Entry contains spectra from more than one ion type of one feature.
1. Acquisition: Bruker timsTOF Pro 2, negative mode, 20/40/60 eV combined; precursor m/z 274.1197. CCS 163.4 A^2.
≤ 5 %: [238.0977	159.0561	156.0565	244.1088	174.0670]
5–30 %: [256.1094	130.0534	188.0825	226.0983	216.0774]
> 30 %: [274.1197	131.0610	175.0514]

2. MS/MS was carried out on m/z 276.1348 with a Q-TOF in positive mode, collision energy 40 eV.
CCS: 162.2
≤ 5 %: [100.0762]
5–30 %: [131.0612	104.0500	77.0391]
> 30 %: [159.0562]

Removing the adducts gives 275.1270 from 274.1197 as [M-H]-; 275.1275 from 276.1348 as [M+H]+.
FORMULA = C14H17N3O3
FRAGMENTS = from the [M+H]+ precursor, 159.0562 C9H7N2O+; 131.0612 C8H7N2+; 100.0762 C5H10NO+; 77.0391 C6H5+
NAME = (3R,5S)-5-(hydroxymethyl)-1-(5-methyl-2H-indazole-7-carbonyl)pyrrolidin-3-ol
SMILES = Cc1cc(C(=O)N2CC(O)CC2CO)c2n[nH]cc2c1
